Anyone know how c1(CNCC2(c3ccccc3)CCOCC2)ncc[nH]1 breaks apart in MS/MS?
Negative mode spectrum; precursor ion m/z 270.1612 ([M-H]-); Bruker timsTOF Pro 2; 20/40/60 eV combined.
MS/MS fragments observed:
strong (>30%): 108.057 [C5H6N3-] 161.098 [C11H13O-] 270.162 [C16H20N3O-]
medium (5-30%): 81.046 [C4H5N2-]
weak (<5%): 80.037 [C4H4N2-]
Ion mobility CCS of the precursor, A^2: 167.7
